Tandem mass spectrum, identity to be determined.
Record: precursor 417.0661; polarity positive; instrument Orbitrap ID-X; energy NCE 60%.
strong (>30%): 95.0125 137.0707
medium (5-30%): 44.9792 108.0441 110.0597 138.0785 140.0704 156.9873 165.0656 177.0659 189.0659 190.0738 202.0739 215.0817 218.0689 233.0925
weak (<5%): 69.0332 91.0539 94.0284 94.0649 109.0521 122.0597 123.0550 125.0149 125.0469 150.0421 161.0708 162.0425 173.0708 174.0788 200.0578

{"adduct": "[M+H]+", "formula": "C20H17ClN2O4S", "groups": "amide; methoxy; thioether; benzene ring; furan; aryl chloride", "smiles": "COc1ccc(NC(=O)c2ccco2)cc1NC(=O)CSc1ccc(Cl)cc1"}
